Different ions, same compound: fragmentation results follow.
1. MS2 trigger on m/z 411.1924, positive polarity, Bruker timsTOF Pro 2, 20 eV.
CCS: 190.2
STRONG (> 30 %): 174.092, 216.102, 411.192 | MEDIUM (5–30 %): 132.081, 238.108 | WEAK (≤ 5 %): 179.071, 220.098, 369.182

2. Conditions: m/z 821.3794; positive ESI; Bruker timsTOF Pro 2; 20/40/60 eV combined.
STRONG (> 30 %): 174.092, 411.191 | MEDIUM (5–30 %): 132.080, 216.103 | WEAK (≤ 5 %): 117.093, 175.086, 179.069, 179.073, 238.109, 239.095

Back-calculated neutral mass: 410.1851 from 411.1924 as [M+H]+, 410.1861 from 821.3794 as [2M+H]+.
formula: C23H26N2O5
fragments: from the [2M+H]+ precursor, 411.191 C23H27N2O5+; 216.103 C13H14NO2+; 175.086 C10H11N2O+; 174.092 C11H12NO+; 132.080 C9H10N+
smiles: c1ccc2c(c1)C(CC(=O)NCCc1ccc(OCC(=O)O)cc1)N(C(C)=O)CC2
